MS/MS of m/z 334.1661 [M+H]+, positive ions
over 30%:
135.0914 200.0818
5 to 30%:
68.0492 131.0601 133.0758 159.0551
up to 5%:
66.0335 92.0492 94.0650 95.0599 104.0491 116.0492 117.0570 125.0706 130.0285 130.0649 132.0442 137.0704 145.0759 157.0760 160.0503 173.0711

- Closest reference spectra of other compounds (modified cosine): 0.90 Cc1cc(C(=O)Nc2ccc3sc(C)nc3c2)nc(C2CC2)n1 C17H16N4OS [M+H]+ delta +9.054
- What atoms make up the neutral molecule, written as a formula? C19H19N5O
- What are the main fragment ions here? 200.0818 C11H10N3O+; 159.0551 C9H7N2O+; 135.0914 C8H11N2+; 133.0758 C8H9N2+; 131.0601 C8H7N2+
- Canonical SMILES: Cc1cc(C(=O)Nc2cc(C)nn2-c2ccccc2)nc(C2CC2)n1
- MS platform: Orbitrap ID-X
- Which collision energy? 60% (normalized)
